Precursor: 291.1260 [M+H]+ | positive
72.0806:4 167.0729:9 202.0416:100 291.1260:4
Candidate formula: C16H19ClN2O
Assign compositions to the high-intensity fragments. 202.0416 C12H9ClN+; 167.0729 C12H9N+; 72.0806 C4H10N+
Structure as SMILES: CN(C)CCOC(c1ccc(Cl)cc1)c1ccccn1
What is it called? carbinoxamine
Instrument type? Orbitrap ID-X
Which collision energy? NCE 20%
